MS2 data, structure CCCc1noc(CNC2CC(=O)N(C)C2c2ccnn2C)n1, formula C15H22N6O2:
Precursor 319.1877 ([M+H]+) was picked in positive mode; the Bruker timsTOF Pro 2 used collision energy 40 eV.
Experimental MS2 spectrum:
176.083 100
95.061 80
148.088 70
133.076 50
121.077 40
178.098 33
134.073 29
207.125 27
Ion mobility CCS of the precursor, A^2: 176.8
